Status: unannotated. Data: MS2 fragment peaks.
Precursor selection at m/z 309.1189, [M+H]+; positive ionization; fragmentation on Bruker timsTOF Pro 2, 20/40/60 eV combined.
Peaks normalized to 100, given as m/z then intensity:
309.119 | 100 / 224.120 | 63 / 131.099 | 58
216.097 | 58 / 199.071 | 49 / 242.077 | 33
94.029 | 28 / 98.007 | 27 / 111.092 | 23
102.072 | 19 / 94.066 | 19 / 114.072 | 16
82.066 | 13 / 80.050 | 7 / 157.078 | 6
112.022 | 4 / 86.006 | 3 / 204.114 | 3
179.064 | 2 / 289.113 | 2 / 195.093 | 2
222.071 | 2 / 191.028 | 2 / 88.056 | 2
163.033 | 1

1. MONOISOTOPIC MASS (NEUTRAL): 308.1107
2. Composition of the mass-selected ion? C14H18FN4OS+
3. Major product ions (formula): 224.120 C11H15FN3O+, 216.097 C9H15FN3S+, 131.099 C6H12FN2+
4. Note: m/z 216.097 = C9H15FN3S+
5. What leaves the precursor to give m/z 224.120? C3H3NS
6. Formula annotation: C14H17FN4OS
7. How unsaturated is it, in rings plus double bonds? 8
8. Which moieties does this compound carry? amide, tertiary amine, pyrrolidine, thiazole
9. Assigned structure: O=C(NCC1CC(F)CN1Cc1nccs1)c1ccc[nH]1
